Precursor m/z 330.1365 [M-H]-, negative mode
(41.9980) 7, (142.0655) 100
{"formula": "C19H17N5O", "fragments": "41.9980 CNO-", "groups": "urea; benzene ring; pyridine", "smiles": "O=C(NCCc1nnc2ccccn12)Nc1cccc2ccccc12", "name": "1-naphthalen-1-yl-3-[2-([1,2,4]triazolo[4,3-a]pyridin-3-yl)ethyl]urea", "instrument": "Orbitrap ID-X", "collision_energy": "NCE 60%"}
